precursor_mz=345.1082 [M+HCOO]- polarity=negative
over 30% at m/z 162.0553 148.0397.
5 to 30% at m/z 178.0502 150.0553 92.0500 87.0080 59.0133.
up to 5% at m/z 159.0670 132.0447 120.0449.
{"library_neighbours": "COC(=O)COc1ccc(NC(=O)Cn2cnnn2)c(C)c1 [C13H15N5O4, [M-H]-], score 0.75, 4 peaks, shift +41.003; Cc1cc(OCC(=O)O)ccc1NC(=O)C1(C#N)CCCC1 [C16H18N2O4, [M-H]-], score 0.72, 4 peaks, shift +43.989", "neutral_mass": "300.1110", "formula": "C16H16N2O4", "fragments": "178.0502 C9H8NO3-; 162.0553 C9H8NO2-; 150.0553 C8H8NO2-; 148.0397 C8H6NO2-; 132.0447 C8H6NO-; 92.0500 C6H6N-; 87.0080 C3H3O3-; 59.0133 C2H3O2-", "groups": "amide; alcohol; benzene ring", "smiles": "O=C(Nc1ccccc1)C(O)C(O)C(=O)Nc1ccccc1", "instrument": "Orbitrap ID-X", "collision_energy": "45% (normalized)"}
